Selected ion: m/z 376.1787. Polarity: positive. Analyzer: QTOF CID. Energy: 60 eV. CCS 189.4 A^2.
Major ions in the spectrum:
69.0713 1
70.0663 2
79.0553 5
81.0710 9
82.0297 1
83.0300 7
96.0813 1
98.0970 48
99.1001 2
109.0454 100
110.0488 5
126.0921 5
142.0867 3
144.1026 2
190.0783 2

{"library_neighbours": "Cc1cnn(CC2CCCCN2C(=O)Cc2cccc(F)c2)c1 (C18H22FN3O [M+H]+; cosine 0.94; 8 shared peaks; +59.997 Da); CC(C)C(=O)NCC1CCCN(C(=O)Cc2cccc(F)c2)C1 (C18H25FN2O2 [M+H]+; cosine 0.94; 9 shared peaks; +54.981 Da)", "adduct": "[M+H]+", "formula": "C18H22FN5O3", "diagnostic_ions": "109.0454 = fluorobenzyl", "name": "1-[({1-[(3-fluorophenyl)methyl]-1H-1,2,4-triazol-3-yl}methyl)carbamoyl]-5-methylpiperidine-3-carboxylic acid", "smiles": "CC1CC(C(=O)O)CN(C(=O)NCc2ncn(Cc3cccc(F)c3)n2)C1"}
